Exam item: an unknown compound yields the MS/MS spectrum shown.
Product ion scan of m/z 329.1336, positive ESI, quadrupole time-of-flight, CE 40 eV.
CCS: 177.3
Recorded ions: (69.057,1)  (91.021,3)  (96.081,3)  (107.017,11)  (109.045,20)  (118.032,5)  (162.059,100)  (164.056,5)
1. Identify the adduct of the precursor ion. [M+H]+
2. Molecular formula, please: C15H21FN2O3S
3. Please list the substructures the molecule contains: amide; tertiary amine; benzene ring; aryl fluoride
4. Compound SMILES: CN(Cc1ccc(F)cc1)C(=O)CN1CCCS(=O)(=O)CC1
